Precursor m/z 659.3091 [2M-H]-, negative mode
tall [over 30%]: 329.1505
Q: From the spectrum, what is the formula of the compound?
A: C18H22N2O4
Q: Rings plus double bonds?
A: 9
Q: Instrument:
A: Bruker timsTOF Pro 2
Q: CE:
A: stepped 20/40/60 eV
Q: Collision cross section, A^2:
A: 244.4
